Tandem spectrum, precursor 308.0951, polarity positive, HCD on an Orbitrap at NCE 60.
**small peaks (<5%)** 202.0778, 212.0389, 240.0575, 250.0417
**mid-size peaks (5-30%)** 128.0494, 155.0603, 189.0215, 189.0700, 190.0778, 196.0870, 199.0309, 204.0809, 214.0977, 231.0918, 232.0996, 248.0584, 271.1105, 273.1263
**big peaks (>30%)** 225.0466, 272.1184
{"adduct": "[M+H]+", "formula": "C18H14ClN3", "smiles": "Cc1nnc2n1-c1ccccc1C(c1ccc(Cl)cc1)=CC2"}
